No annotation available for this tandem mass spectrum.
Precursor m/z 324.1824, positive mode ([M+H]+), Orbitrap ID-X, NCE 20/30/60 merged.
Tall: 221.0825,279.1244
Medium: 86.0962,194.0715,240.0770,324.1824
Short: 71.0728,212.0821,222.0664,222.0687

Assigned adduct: [M+H]+. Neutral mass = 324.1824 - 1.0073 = 323.1751 Da.
Candidates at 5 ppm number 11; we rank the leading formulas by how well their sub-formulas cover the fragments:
C18H21N5O +1.6 ppm, 96%
C10H25N7O3S +3.6 ppm, 96%
C10H22F5N5O +2.1 ppm, 95%
C15H30FNOS2 -0.5 ppm, 91%
C14H26FNO6 +2.2 ppm, 91%
Parsimony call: C18H21N5O (+1.6 ppm, RDBE 11) beats C10H25N7O3S, which covers the fragments equally but needs more heteroatom kinds.
Going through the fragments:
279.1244 C16H15N4O+, loss of dimethylamine or ethylamine (C2H7N)
221.0825 C13H9N4+, loss of C5H13NO
194.0715 C12H8N3+, loss of C6H14N2O
86.0962 C5H12N+, loss of C13H10N4O
Cleaved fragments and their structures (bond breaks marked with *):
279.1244 *CC(C)NC(=O)c1cccc2[nH]c(-c3ccncc3)nc12
194.0715 *c1cccc2[nH]c(-c3ccncc3)nc12
86.0962 *C(C)CN(C)C
Hence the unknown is CC(CN(C)C)NC(=O)c1cccc2[nH]c(-c3ccncc3)nc12, corresponding to C18H21N5O.
